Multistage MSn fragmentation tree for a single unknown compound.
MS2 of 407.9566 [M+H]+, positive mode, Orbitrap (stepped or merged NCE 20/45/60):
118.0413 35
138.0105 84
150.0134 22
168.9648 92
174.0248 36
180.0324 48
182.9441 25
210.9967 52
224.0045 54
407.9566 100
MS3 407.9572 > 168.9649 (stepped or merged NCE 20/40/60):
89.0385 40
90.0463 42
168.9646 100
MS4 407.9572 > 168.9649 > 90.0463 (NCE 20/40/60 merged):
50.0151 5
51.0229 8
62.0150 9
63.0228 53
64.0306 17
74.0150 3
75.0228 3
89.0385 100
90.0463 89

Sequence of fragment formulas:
C16H12BrClN3OS+ -(C9H6ClN3OS)-> C7H6Br+ -(Br)-> C7H6+
1. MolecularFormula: C16H11BrClN3OS
2. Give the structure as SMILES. O=C(CSc1n[nH]c(-c2ccccc2Cl)n1)c1ccc(Br)cc1
